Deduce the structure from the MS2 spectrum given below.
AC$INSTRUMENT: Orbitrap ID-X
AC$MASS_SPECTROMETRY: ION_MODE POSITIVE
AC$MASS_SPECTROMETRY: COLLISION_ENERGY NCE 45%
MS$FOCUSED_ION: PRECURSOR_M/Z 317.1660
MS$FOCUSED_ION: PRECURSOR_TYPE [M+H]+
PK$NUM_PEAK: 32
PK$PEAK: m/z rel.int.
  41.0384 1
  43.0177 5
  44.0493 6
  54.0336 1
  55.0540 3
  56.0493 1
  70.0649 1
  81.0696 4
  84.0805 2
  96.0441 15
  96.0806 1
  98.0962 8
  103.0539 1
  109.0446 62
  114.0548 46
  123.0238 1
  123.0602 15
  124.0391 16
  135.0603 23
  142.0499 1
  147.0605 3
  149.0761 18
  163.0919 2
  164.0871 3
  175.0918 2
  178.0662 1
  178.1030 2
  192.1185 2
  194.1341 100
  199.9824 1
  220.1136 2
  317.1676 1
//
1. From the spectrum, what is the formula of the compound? C18H21FN2O2
2. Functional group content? amide, benzene ring, aryl fluoride
3. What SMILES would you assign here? Cc1cc(CC(=O)N2CCCC(c3ccc(F)cc3)CC2)no1
